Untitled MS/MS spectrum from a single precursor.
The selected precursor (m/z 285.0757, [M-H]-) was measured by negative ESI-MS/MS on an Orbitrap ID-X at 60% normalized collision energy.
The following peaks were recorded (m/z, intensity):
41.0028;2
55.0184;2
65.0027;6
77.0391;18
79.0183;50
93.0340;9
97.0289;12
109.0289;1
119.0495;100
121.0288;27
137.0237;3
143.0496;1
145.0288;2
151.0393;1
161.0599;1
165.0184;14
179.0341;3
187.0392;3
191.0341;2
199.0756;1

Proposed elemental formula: C16H14O5
Biosynthesis-based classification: Shikimates and Phenylpropanoids / Flavonoids / Flavanones
Top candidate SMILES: Cc1c(O)cc2c(c1O)C(=O)CC(c1ccc(O)cc1)O2
Best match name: Poriol
